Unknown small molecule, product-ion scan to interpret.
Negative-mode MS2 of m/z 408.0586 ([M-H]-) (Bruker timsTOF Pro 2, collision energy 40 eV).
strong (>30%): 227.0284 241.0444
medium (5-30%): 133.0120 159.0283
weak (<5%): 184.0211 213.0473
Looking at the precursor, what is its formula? C21H15ClN3O2S-
Give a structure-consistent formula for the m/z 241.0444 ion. C13H9N2OS-
Which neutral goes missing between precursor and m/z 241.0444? C8H6ClNO
Give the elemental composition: C21H16ClN3O2S
What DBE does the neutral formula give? 15
Assigned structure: Cc1ccc(Cl)cc1NC(=O)Cn1cnc2scc(-c3ccccc3)c2c1=O
